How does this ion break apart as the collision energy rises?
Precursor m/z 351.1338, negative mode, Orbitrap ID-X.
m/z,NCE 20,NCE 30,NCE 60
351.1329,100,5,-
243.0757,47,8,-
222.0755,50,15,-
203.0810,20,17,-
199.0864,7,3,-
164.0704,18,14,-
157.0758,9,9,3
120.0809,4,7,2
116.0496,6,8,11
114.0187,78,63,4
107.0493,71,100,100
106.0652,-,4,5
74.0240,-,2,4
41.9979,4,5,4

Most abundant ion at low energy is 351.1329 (C20H19N2O4-); at high energy it is 107.0493 (C7H7O-).
Note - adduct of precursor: [M-H]-. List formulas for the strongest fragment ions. 243.0757 C13H11N2O3-; 222.0755 C11H12NO4-; 203.0810 C11H11N2O2-; 164.0704 C9H10NO2-; 116.0496 C8H6N-; 114.0187 C4H4NO3-; 107.0493 C7H7O-. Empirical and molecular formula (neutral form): C20H20N2O4. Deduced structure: Cc1ccccc1OCC(=O)NC(Cc1c[nH]c2ccccc12)C(=O)O.
